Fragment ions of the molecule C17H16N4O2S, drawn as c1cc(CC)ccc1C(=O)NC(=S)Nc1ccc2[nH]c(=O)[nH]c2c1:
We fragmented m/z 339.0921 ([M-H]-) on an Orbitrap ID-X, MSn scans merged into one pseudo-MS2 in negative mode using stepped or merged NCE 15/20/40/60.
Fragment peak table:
x = np.array([57.9756, 115.0302, 143.0362, 158.0358, 162.9970, 172.0386, 173.0467, 190.0077, 305.1035])
y = np.array([36, 3, 2, 70, 3, 33, 30, 100, 19])
ion = ["CNS-", "C7H3N2-", "", "", "", "", "", "C8H4N3OS-", ""]
